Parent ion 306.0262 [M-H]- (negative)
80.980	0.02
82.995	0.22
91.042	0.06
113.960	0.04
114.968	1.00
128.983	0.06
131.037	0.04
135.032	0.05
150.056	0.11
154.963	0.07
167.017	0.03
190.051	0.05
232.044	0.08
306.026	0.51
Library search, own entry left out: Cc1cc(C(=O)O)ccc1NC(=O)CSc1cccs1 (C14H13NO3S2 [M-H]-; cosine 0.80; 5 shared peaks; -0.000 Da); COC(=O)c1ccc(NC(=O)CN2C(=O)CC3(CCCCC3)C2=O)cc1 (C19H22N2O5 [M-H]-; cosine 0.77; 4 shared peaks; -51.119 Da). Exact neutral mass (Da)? 307.0337. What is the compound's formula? C14H13NO3S2. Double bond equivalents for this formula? 9. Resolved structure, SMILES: COC(=O)c1ccc(NC(=O)CSc2cccs2)cc1. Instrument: Bruker timsTOF Pro 2. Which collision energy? stepped 20/40/60 eV. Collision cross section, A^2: 194.1.
